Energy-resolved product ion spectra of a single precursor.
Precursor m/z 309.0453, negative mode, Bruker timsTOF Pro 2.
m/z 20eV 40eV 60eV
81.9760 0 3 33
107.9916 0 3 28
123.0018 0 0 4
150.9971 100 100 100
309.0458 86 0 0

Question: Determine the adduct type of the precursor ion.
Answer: [M-H]-
Question: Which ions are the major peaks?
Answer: 150.9971 C6H3N2OS-
Question: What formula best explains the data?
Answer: C15H10N4O2S
Question: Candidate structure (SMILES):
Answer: c1(=O)[nH]c2ccccc2nc1Cn1cnc2ccsc2c1=O
